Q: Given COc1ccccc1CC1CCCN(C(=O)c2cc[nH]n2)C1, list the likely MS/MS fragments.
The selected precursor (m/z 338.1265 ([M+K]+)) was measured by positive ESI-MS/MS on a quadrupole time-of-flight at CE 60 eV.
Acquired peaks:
91.055 : 100 C7H7+ | 92.050 : 33 C6H6N+ | 116.061 : 14 C9H8+ | 199.140 : 8 | 301.076 : 8
CCS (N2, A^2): 176.6
